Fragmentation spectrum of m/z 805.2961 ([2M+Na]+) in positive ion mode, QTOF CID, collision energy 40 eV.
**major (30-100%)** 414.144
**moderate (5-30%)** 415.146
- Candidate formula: C22H21N3O4
